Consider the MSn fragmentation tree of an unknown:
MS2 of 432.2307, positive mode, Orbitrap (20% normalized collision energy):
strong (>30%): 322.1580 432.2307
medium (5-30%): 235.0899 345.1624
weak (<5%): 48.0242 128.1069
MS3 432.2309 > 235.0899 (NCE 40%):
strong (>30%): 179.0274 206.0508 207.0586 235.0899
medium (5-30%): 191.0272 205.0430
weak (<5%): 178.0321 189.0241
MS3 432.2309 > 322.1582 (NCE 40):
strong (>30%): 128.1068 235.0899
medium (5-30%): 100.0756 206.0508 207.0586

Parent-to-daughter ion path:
C23H34N3O3S+ -(C11H19NO2)-> C12H15N2OS+
C23H34N3O3S+ -(C7H10O)-> C16H24N3O2S+
Adduct	[M+H]+
Formula	C23H33N3O3S
Smiles	CCOc1cccc2sc(N(CCCN3CCOCC3)C(=O)C3CCCCC3)nc12
